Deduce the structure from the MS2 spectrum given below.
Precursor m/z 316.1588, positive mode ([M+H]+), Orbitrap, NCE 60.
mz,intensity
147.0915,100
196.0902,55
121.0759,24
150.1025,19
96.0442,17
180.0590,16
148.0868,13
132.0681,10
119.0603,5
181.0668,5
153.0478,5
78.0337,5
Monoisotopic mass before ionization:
315.1518
Annotated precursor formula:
C16H22N5S+
Identify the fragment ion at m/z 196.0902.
C9H14N3S+
What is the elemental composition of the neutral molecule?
C16H21N5S
Assigned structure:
CSc1nc(C)c(C)c(N2CCN(c3ccccn3)CC2)n1
